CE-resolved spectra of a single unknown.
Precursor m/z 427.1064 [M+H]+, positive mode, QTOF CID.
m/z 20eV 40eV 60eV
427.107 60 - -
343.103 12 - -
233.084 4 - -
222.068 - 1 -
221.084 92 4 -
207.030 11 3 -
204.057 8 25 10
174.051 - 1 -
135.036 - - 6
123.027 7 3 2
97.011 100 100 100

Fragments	343.103 C17H16FN4OS+, 221.084 C10H10FN4O+, 204.057 C10H7FN3O+
Formula	C21H19FN4OS2
Smiles	Cc1nc(C(=O)N(CCc2cccs2)Cc2cccs2)nn1-c1ccc(F)cc1
